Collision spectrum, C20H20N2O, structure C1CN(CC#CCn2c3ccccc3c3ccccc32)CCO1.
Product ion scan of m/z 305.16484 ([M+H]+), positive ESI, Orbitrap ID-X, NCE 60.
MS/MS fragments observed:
strong (>30%): 217.08986 218.09764
medium (5-30%): 191.08640 216.08202
weak (<5%): 100.07595 86.06016 80.04956 67.05428 108.08107 167.07370 94.06534 180.08160 53.03864 87.06801
